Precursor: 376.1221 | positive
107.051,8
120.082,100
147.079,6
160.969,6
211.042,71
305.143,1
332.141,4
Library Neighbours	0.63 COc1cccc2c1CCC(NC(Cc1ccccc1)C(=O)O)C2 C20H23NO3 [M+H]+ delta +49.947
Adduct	[M+H]+
Candidate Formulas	C20H17N5OS (-1.5 ppm), C15H17F4N5S (+2.0 ppm), C19H21NO5S (+2.1 ppm); 104 CHNOPSFCl formulas within 10 ppm
Formula	C19H21NO5S
Smiles	CC1(C)Cc2cc(S(=O)(=O)NC(Cc3ccccc3)C(=O)O)ccc2O1
Instrument	Bruker timsTOF Pro 2
Collision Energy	20 eV
Ccs	192.8
